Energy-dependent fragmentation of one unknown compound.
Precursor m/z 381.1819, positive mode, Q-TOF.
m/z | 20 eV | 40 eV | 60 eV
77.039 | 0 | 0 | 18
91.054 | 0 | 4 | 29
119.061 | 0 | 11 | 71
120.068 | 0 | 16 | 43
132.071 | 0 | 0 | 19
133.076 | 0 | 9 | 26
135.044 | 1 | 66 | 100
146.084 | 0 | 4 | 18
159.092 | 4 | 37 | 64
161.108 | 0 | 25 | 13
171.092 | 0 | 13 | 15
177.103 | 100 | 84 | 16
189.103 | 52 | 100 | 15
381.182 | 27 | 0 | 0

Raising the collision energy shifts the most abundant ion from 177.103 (C10H13N2O+) to 135.044 (C8H7O2+).
{"adduct": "[M+H]+", "formula": "C22H24N2O4", "smiles": "CC1(C)Cc2cccc(OCC(=O)Nc3ccccc3N3CCCC3=O)c2O1"}
